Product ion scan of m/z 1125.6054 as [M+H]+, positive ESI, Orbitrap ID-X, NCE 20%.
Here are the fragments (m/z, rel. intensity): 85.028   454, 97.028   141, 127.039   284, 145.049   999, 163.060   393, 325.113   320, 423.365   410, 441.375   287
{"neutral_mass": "1124.5979", "precursor_ion": "C54H93O24+", "formula": "C54H92O24", "np_class": "Terpenoids / Triterpenoids / Cucurbitane triterpenoids", "name": "Mogroside IV-A", "smiles": "CC(CCC(OC1OC(COC2OC(CO)C(O)C(O)C2O)C(O)C(O)C1O)C(C)(C)O)C1CCC2(C)C3CC=C4C(CCC(OC5OC(COC6OC(CO)C(O)C(O)C6O)C(O)C(O)C5O)C4(C)C)C3(C)C(O)CC12C", "main_family": "Cucurbitaceae"}
